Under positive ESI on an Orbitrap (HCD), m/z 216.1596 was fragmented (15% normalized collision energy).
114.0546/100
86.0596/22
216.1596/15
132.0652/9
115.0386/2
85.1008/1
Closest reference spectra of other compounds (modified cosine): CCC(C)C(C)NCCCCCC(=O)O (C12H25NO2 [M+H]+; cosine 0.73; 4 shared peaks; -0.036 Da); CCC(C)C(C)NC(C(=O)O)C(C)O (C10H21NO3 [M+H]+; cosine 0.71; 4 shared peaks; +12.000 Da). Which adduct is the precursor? [M+H]+. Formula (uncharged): C11H21NO3. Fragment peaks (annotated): 132.0652 C5H10NO3+, 114.0546 C5H8NO2+, 86.0596 C4H8NO+. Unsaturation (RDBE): 2. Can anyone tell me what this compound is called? Hexaminolevulinate. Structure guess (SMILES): CCCCCCOC(=O)CCC(=O)CN.
